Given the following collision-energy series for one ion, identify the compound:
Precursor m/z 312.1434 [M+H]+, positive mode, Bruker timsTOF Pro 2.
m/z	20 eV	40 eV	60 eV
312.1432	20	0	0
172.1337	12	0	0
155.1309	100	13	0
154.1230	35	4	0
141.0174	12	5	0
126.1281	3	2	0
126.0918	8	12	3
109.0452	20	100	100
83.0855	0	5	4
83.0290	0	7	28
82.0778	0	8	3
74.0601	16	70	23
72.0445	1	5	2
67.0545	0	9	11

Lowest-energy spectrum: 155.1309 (C9H17NO+) on top. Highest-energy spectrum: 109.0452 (C7H6F+) on top.
Give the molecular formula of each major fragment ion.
155.1309 C9H17NO+; 154.1230 C9H16NO+; 141.0174 C7H6FS+; 126.0918 C7H12NO+; 109.0452 C7H6F+; 74.0601 C3H8NO+; 67.0545 C5H7+
Molecular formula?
C16H22FNO2S
Q: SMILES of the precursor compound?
O=S(Cc1cccc(F)c1)C(C)C(=O)NC1CCCCC1
